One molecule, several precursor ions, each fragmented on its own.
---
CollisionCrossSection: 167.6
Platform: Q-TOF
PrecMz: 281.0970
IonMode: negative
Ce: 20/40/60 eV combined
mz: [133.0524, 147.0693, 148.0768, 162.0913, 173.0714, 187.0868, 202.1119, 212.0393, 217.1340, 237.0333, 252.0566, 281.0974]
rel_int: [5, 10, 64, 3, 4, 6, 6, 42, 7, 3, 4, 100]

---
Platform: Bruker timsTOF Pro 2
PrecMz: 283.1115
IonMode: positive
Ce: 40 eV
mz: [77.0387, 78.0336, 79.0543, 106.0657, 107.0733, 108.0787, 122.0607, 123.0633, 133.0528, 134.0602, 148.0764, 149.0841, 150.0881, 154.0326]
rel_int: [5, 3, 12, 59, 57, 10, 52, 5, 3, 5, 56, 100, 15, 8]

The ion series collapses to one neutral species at 282.1043 from 281.0970 as [M-H]-, 282.1042 from 283.1115 as [M+H]+.
Q: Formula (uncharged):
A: C13H18N2O3S
Q: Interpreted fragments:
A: from the [M-H]- precursor, 252.0566 C11H12N2O3S-; 212.0393 C9H10NO3S-; 148.0768 C9H10NO-; 147.0693 C9H9NO-; 133.0524 C8H7NO-
Q: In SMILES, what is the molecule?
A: CC(=O)N(C)c1ccc(S(=O)(=O)NC2(C)CC2)cc1
